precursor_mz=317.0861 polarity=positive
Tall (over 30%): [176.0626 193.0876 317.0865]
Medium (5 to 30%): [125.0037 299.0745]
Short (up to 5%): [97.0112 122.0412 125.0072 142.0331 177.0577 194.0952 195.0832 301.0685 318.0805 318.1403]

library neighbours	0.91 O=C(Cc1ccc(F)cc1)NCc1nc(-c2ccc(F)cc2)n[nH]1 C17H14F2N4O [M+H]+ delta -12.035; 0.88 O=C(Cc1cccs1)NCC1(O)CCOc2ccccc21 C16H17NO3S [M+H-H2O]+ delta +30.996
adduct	[M+H]+
formula	C15H13FN4OS
fragments	299.0745 C15H12FN4S+; 193.0876 C9H10FN4+; 176.0626 C9H7FN3+
groups	amide; benzene ring; thiophene; aryl fluoride
smiles	c1(-c2ccc(F)cc2)n[nH]c(CNC(=O)Cc2cccs2)n1
instrument	Bruker timsTOF Pro 2
collision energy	20 eV
ccs	174.3
